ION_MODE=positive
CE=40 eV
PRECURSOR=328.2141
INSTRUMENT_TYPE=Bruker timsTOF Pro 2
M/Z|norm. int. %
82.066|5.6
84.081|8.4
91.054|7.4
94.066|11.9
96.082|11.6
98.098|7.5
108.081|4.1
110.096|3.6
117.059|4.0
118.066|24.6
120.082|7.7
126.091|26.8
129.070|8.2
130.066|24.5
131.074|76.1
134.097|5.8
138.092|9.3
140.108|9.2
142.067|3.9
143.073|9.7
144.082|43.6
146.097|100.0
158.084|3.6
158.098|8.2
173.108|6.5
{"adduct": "[M+H]+", "formula": "C18H25N5O", "groups": "secondary amine; tertiary amine; benzene ring; morpholine", "smiles": "Cc1ccccc1-n1cc(CNCC2CN(C3CC3)CCO2)nn1"}
